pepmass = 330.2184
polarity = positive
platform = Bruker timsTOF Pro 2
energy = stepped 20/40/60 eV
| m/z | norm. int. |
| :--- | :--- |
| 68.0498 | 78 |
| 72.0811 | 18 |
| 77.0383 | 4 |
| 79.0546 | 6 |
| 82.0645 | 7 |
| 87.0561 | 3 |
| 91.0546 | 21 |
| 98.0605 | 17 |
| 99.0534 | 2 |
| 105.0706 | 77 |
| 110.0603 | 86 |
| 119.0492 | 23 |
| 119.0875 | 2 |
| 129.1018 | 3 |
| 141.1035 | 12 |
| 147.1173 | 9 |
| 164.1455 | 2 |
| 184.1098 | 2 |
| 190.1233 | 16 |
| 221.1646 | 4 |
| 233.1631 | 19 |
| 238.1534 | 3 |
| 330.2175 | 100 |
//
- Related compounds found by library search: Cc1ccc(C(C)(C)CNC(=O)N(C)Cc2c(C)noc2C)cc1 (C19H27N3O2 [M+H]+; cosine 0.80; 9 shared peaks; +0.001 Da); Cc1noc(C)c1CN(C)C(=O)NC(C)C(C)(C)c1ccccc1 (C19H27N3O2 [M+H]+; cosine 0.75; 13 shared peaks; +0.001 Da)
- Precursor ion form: [M+H]+
- neutral_monoisotopic_mass: 329.2103
- Formulas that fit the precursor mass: C16H28FN3O3 (-1.1 ppm), C11H29ClFN7O (+1.5 ppm), C19H27N3O2 (+2.4 ppm), C17H26F3N3 (+9.8 ppm); 20 CHNOPSFCl formulas within 10 ppm
- Determine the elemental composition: C19H27N3O2
- Product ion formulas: 110.0603 C6H8NO+, 91.0546 C7H7+, 68.0498 C4H6N+
- Annotated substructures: urea; benzene ring
- Top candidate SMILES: Cc1ccccc1C(C)(C)CNC(=O)N(C)Cc1c(C)noc1C
